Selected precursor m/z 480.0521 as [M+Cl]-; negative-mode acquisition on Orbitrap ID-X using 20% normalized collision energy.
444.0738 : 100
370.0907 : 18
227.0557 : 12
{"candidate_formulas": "C20H14F3N5O2S (+1.5 ppm), C13H22F2N5O4PS2 (+1.8 ppm), C17H12F5N5O4 (+3.9 ppm); 153 CHNOPSFCl formulas within 5 ppm", "formula": "C20H14F3N5O2S", "precursor_ion": "C20H14ClF3N5O2S-", "fragments": "444.0738 C20H13F3N5O2S-", "rdbe": "15", "smiles": "O=C(CSc1nc2[nH]ncc2c(=O)n1-c1ccccc1)Nc1cccc(C(F)(F)F)c1"}
